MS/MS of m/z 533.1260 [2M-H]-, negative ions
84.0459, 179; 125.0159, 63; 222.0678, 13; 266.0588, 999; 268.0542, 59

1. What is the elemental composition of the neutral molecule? C13H14ClNO3
2. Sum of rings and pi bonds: 7
3. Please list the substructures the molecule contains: carboxylic acid, amide, benzene ring, aryl chloride
4. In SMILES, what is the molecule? O=C(O)C1(C(=O)NCCc2ccccc2Cl)CC1
5. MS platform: Bruker timsTOF Pro 2
6. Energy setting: stepped 20/40/60 eV
7. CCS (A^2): 222.5
